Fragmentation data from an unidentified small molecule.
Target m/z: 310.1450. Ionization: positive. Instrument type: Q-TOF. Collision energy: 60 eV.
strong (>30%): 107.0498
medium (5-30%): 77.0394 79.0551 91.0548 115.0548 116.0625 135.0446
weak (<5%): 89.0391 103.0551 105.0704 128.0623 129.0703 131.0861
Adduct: [M+H]+
Formula: C19H19NO3
Groups: carboxylic acid, amide, benzene ring
Smiles: Cc1cccc(C2(C(=O)NCc3ccc(C(=O)O)cc3)CC2)c1
